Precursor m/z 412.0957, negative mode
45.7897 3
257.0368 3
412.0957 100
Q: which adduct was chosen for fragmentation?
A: [M-H]-
Q: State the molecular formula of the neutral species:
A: C22H20ClNO5
Q: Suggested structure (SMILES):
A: O=C1C(=O)N(CC2CCCO2)C(c2ccc(O)cc2)C1=C(O)c1ccc(Cl)cc1
Q: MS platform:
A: Orbitrap ID-X
Q: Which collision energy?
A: 20% (normalized)
